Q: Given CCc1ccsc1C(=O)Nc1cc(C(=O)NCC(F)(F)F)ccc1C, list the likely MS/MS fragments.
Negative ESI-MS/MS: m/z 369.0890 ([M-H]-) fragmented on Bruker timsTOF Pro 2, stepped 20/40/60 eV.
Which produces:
82.996	3	C4H3S-
103.996	11	C3F2NO-
111.028	11	C6H7S-
124.002	4	C3HF3NO-
132.046	2	C8H6NO-
169.041	4	C10H5N2O-
189.047	3	C10H6FN2O-
197.036	8
217.042	23	C11H6FN2O2-
237.049	11	C11H7F2N2O2-
257.055	82	C11H8F3N2O2-
369.089	100	C17H16F3N2O2S-
Collision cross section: 185.2
